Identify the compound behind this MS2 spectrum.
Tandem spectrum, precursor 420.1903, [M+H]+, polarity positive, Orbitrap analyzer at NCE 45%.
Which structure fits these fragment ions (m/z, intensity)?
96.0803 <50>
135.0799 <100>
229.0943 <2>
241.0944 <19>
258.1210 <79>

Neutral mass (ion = [M+H]+): 420.1903 - 1.0073 = 419.1830 Da.
Searched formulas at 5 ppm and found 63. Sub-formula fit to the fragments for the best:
C17H22FN9O3 +0.1 ppm, 100%
C22H24F3N3O2 +2.3 ppm, 100%
C20H21N9O2 +2.9 ppm, 100%
On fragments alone C22H24F3N3O2 and C20H21N9O2 are a draw. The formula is C22H24F3N3O2 (+2.3 ppm, RDBE 11).
Peak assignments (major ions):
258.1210 C12H15F3N3+, loss of C10H10O2
241.0944 C12H12F3N2+, loss of C10H13NO2
135.0799 C9H11O+, loss of C13H14F3N3O
96.0803 C6H10N+, loss of C16H15F3N2O2
Substructures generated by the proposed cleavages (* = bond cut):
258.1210 *N1CCC2CN(c3ccc(C(F)(F)F)cn3)CC21
241.0944 *CCC1CN(c2ccc(C(F)(F)F)cn2)CC1*
135.0799 *Cc1ccc(OC)c(C)c1
Note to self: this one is C12CN(c3ccc(C(F)(F)F)cn3)CC1CCN2C(=O)Cc1ccc(OC)c(C)c1, C22H24F3N3O2.
